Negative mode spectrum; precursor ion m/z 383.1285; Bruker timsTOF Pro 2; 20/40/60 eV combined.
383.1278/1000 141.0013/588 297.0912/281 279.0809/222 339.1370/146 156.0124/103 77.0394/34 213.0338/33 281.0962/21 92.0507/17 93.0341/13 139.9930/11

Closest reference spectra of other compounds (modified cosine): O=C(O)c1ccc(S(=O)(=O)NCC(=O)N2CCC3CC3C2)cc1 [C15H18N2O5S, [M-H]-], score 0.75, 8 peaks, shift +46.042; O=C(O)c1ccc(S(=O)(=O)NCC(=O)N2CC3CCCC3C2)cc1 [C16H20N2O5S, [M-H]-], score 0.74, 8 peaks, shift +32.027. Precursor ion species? [M-H]-. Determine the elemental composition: C17H24N2O6S. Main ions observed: 339.1370 C16H23N2O4S-; 297.0912 C13H17N2O4S-; 279.0809 C13H15N2O3S-; 213.0338 C8H9N2O3S-; 156.0124 C6H6NO2S-; 141.0013 C6H5O2S-; 77.0394 C6H5-. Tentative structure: CC(C)OC1CCN(C(=O)CNS(=O)(=O)c2ccc(C(=O)O)cc2)CC1.
